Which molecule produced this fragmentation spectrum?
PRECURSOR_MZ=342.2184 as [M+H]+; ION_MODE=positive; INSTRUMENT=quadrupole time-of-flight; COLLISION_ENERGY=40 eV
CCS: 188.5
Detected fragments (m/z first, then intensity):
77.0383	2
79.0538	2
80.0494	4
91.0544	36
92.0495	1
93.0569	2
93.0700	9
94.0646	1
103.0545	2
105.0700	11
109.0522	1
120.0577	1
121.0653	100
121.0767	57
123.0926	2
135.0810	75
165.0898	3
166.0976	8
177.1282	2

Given [M+H]+, one obtains M = 342.2184 - 1.0073 = 341.2111 Da.
29 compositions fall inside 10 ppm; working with C20H27N3O2 (+2.3 ppm; RDBE 9).
Assign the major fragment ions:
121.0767 C7H9N2+, loss of C13H19NO2
121.0653 C8H9O+, loss of C12H19N3O
105.0700 C8H9+, loss of C12H19N3O2
93.0700 C7H9+, loss of C13H19N3O2
91.0544 C7H7+, loss of C13H21N3O2; benzyl/tropylium
Fragment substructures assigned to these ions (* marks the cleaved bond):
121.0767 *N(C)Cc1ccncc1
121.0653 *C(*)c1ccccc1OC
Compound: COc1ccccc1C(NC(=O)N(C)Cc1ccncc1)C(C)(C)C; Formula: C20H27N3O2
